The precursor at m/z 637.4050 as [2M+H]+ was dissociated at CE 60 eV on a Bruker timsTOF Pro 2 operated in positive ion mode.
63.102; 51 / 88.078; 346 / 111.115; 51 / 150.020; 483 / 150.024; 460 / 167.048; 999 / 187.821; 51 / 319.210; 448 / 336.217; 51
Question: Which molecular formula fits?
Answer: C15H30N2O3S
Question: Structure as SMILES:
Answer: CCC(C)(C)C1CCC(NS(=O)(=O)N2CCOCC2)CC1
